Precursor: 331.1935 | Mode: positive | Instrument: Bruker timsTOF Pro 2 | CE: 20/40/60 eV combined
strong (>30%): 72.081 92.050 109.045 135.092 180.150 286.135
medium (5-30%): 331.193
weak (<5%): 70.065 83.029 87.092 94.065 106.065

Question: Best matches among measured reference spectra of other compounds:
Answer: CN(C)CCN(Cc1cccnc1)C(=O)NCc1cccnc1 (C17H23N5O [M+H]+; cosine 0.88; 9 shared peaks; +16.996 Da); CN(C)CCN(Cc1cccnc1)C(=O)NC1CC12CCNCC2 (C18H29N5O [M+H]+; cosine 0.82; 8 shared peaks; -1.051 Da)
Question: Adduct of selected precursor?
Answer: [M+H]+
Question: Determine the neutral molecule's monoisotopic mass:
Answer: 330.1856
Question: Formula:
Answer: C18H23FN4O
Question: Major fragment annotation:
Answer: 286.135 C16H17FN3O+; 109.045 C7H6F+; 106.065 C7H8N+; 94.065 C6H8N+; 92.050 C6H6N+; 72.081 C4H10N+
Question: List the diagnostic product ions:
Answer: 109.045 = fluorobenzyl
Question: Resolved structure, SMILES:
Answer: c1ccc(CNC(=O)N(CCN(C)C)Cc2cccnc2)c(F)c1
